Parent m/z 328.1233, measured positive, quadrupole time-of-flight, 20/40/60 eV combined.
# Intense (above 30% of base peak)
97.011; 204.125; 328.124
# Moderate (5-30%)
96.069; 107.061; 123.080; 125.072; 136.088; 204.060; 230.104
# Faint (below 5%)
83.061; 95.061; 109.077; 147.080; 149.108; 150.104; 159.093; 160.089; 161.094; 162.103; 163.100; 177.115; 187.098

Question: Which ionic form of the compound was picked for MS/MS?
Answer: [M+H]+
Question: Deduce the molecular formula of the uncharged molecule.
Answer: C16H17N5OS
Question: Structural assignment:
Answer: N(C(=O)Cc1cccs1)c1cc(C)nn1-c1nc(C)cc(C)n1
